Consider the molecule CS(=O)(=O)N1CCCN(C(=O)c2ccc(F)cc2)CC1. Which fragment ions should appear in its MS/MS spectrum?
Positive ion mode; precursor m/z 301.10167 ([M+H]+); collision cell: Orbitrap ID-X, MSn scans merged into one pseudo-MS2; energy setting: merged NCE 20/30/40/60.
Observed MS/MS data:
M/Z	Rel. Int.
65.03846	5
74.01495	20
75.02277	91
95.02899	15
113.03951	44
123.02382	100
123.03483	59
301.10162	35
